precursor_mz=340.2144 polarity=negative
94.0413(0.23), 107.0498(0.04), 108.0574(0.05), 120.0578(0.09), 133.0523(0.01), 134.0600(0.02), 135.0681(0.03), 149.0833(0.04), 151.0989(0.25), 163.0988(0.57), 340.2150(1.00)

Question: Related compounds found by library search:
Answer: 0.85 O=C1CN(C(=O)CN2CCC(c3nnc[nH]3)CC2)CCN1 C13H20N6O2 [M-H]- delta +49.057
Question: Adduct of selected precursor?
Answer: [M-H]-
Question: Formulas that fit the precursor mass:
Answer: C19H27N5O (+0.3 ppm), C11H29ClFN9 (-0.5 ppm), C15H32FNO6 (+0.9 ppm), C11H31N7O3S (+2.2 ppm), C11H28FN7O4 (+8.8 ppm); 19 CHNOPSFCl formulas within 10 ppm
Question: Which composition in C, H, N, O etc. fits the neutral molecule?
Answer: C19H27N5O
Question: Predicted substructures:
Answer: amide, tertiary amine, benzene ring, piperidine
Question: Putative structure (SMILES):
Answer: CC(C)N(Cc1ccccc1)C(=O)CN1CCC(c2nnc[nH]2)CC1
Question: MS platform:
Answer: Bruker timsTOF Pro 2
Question: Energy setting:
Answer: 20/40/60 eV combined
Question: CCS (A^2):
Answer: 192.7
